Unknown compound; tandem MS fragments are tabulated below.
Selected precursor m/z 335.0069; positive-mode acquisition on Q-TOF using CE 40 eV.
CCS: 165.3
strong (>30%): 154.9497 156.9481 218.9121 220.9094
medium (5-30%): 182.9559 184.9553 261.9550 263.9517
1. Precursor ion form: [M+H]+
2. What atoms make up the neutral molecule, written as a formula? C11H15BrN2O3S
3. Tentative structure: CNC(=O)CCN(C)S(=O)(=O)c1cccc(Br)c1
4. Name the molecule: N-methyl-3-(N-methyl-3-bromobenzenesulfonamido)propanamide
